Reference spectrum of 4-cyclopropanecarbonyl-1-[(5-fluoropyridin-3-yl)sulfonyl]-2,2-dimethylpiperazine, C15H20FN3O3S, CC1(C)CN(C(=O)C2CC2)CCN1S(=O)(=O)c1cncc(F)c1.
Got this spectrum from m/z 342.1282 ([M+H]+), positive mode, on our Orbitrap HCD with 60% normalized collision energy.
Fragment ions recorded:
LARGE | 69.033 [C4H5O+]
MEDIUM | 41.038 [C3H5+]	55.054 [C4H7+]	72.080 [C4H10N+]	84.080 [C5H10N+]	96.024 [C5H3FN+]	114.034
SMALL | 53.002 [C3HO+]
